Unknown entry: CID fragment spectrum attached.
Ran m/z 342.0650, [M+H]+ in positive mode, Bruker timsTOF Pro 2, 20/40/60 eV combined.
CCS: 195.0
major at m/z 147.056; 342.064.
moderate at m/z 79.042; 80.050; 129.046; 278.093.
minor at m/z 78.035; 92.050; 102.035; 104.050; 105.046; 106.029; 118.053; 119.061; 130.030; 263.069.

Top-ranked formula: C17H12ClN3O3
What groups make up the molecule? amide, benzene ring, pyridine, aryl chloride
Identify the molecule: N-(5-chloro-2,3-dihydro-1-benzofuran-7-yl)-5-(pyridin-3-yl)-1,2-oxazole-3-carboxamide
Suggested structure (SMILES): Clc1cc2c(c(NC(=O)c3cc(-c4cccnc4)on3)c1)OCC2
